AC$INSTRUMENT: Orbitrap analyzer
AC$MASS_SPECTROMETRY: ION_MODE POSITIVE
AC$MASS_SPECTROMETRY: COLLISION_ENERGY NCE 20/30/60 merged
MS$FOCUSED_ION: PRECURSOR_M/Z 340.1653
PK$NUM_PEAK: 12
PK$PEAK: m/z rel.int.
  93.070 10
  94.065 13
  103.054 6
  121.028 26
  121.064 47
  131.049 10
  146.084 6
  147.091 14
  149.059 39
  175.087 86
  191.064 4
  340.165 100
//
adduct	[M+H]+
neutral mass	339.1583
precursor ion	C19H22N3O3+
formula	C19H21N3O3
rdbe	11
smiles	CCOc1ccccc1C(=O)NCCc1nc(-c2ccco2)cn1C
